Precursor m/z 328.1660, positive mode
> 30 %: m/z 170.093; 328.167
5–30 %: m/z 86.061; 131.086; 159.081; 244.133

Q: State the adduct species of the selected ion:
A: [M+H]+
Q: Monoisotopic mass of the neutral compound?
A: 327.1583
Q: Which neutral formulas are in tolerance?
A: C18H21N3O3 (+1.3 ppm), C12H27Cl2N5O (-1.7 ppm), C13H27FNO5P (-7.2 ppm); 36 CHNOPSFCl formulas within 10 ppm
Q: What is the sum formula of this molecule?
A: C18H21N3O3
Q: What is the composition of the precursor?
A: C18H22N3O3+
Q: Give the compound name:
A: 1-[(2R,4R)-4-hydroxy-2-(3-methyl-1,2,4-oxadiazol-5-yl)pyrrolidin-1-yl]-4-(4-methylphenyl)but-3-en-1-one
Q: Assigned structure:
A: Cc1ccc(C=CCC(=O)N2CC(O)CC2c2nc(C)no2)cc1
Q: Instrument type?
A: Bruker timsTOF Pro 2
Q: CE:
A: 20 eV
Q: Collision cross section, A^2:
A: 181.1
